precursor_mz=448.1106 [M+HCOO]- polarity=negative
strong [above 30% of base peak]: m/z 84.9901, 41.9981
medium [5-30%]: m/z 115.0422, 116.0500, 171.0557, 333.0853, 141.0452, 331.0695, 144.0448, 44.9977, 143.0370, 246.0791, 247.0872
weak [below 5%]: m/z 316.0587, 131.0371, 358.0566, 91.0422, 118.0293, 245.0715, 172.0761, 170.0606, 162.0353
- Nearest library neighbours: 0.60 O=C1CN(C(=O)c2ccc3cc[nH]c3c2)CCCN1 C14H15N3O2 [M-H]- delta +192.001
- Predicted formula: C20H16F3N3O3
- Fragment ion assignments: 115.0422 C8H5N-, 84.9901 CF3O-, 41.9981 CNO-
- Putative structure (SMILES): O=C1NCCN(C(=O)c2ccc3cc[nH]c3c2)C1c1ccc(OC(F)(F)F)cc1
- Which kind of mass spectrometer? Orbitrap ID-X
- CE: NCE 60%
